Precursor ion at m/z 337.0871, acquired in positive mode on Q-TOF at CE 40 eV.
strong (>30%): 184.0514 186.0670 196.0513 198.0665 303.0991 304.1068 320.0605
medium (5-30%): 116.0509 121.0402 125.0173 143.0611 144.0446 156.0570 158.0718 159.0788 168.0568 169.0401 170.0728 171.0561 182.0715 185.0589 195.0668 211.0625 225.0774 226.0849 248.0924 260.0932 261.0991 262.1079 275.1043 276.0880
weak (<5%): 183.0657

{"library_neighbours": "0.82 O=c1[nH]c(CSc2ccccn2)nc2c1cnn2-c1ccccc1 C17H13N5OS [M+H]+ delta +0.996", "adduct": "[M+H]+", "candidate_formulas": "C16H18ClN2O2P (+1.1 ppm), C16H12N6OS (+1.5 ppm), C10H14ClF5N4O (+6.5 ppm), C18H10F2N4O (-7.3 ppm); 104 CHNOPSFCl formulas within 10 ppm", "formula": "C16H12N6OS", "fragments": "320.0605 C16H10N5OS+, 226.0849 C12H10N4O+, 225.0774 C12H9N4O+, 211.0625 C11H7N4O+, 196.0513 C11H6N3O+, 195.0668 C11H7N4+, 183.0657 C10H7N4+, 125.0173 C5H5N2S+", "groups": "thioether; benzene ring; pyrazole; pyrimidine", "smiles": "O=c1[nH]c(CSc2ncccn2)nc2c1cnn2-c1ccccc1"}
